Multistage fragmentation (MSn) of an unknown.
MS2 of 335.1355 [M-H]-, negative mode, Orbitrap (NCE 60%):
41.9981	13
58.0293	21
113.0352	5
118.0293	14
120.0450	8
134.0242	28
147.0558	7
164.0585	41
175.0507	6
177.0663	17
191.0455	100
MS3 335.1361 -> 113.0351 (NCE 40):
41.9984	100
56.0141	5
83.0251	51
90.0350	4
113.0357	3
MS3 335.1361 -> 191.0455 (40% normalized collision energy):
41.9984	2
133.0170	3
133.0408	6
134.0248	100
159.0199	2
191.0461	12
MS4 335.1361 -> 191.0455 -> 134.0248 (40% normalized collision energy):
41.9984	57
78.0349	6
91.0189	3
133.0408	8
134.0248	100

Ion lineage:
C15H19N4O5- -(C11H14N2O3)-> C4H5N2O2-
C15H19N4O5- -(C6H12N2O2)-> C9H7N2O3- -(C2H3NO)-> C7H4NO2-
1. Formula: C15H20N4O5
2. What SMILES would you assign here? CNC(=O)c1ccc(OC)c(NC(=O)CNC(=O)CNC(C)=O)c1
